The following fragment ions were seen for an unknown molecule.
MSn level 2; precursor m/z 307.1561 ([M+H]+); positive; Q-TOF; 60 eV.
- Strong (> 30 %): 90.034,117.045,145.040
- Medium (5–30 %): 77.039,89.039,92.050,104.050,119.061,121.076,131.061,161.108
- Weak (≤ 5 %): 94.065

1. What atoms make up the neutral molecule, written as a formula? C18H18N4O
2. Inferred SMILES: O=C(Nc1ccccc1N1CCCC1)c1[nH]nc2ccccc12
